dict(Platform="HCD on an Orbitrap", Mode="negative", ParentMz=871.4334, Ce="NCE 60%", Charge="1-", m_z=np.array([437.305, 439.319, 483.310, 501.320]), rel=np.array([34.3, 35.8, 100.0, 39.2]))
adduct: [M+HCOO]-
neutral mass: 826.4351
precursor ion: C43H67O18-
fragments: 501.320 C30H45O6-; 483.310 C30H43O5-; 437.305 C29H41O3-
formula: C42H66O16
rdbe: 10
class: Lipids and lipid-like molecules > Prenol lipids > Terpene glycosides
groups: carboxylic acid, ester, alcohol, glycoside
smiles: CC1CCC2(C(=O)OC3OC(COC4OC(CO)C(O)C(O)C4O)C(O)C(O)C3O)CCC3(C)C(=CCC4C5(C)CCC(O)C(C)(C(=O)O)C5CCC43C)C2C1(C)O
